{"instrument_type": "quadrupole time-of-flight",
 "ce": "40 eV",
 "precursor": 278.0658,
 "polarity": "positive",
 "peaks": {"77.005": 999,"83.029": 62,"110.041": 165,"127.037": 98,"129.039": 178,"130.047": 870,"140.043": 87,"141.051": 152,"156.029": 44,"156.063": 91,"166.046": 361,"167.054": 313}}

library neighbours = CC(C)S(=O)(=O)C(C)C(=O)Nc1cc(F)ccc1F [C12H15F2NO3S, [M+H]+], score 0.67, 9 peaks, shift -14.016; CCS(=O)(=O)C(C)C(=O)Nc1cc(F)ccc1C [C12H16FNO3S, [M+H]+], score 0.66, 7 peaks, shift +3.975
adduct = [M+H]+
neutral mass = 277.0584
formula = C11H13F2NO3S
smiles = C(C)S(=O)(=O)C(C)C(=O)Nc1ccc(F)c(F)c1
